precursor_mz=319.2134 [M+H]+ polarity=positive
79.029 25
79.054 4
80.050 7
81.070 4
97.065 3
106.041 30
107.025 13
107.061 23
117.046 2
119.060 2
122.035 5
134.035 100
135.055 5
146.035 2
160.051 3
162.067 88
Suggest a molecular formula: C17H26N4O2. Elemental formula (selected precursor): C17H27N4O2+. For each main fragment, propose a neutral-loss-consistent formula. 162.067 C8H8N3O+; 135.055 C7H7N2O+; 134.035 C6H4N3O+; 107.061 C6H7N2+; 107.025 C5H3N2O+; 106.041 C5H4N3+; 80.050 C5H6N+; 79.029 C4H3N2+. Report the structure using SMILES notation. CCCN(CC1CCCCO1)C(=O)Nc1cnc(C2CC2)nc1. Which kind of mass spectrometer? Bruker timsTOF Pro 2. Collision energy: 60 eV. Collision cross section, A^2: 184.2.
